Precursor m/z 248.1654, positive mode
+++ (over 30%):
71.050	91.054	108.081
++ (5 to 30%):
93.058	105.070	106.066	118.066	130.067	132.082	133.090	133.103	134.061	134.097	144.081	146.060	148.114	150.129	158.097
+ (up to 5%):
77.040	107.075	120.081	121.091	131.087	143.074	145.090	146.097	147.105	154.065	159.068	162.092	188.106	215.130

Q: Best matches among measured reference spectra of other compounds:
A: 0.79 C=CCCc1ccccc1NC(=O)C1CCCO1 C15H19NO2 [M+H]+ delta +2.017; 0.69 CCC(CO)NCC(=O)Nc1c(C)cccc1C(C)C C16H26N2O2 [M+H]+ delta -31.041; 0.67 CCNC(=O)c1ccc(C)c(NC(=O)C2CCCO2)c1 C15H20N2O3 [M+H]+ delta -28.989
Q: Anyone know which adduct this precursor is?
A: [M+H]+
Q: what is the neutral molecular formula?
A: C15H21NO2
Q: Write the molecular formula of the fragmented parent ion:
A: C15H22NO2+
Q: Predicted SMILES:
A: Cc1cccc(C(C)C)c1NC(=O)C1CCCO1
Q: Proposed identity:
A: N-[2-methyl-6-(propan-2-yl)phenyl]oxolane-2-carboxamide
Q: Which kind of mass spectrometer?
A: Bruker timsTOF Pro 2
Q: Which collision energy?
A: 40 eV
Q: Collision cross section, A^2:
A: 155.7
